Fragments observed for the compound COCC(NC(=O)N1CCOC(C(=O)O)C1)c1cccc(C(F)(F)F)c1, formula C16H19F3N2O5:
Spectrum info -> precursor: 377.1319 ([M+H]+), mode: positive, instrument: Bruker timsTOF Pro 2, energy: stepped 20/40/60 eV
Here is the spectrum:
- tall, >30%: 86.060 [C4H8NO+]; 130.050 [C5H8NO3+]; 132.066 [C5H10NO3+]; 175.072 [C6H11N2O4+]; 183.062 [C10H9F2O+]; 203.068 [C10H10F3O+]; 345.106 [C15H16F3N2O4+]; 377.133 [C16H20F3N2O5+]
- medium, 5-30%: 84.044 [C4H6NO+]; 112.040 [C5H6NO2+]; 121.045; 129.066 [C5H9N2O2+]; 133.045; 149.040; 151.036 [C9H5F2+]; 153.051 [C9H7F2+]; 155.067 [C9H9F2+]; 158.045; 171.042 [C9H6F3+]; 188.068 [C9H9F3N+]
CCS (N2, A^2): 182.4
